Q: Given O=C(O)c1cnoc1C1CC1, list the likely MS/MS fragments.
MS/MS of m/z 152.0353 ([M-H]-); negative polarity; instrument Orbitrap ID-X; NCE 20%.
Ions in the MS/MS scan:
108.0449 100 (C6H6NO-); 68.0135 2 (C3H2NO-); 67.0184 9; 67.0057 2 (C3HNO-); 65.9980 39 (C3NO-); 55.0184 3; 41.0028 9; 40.0188 12 (C2H2N-)
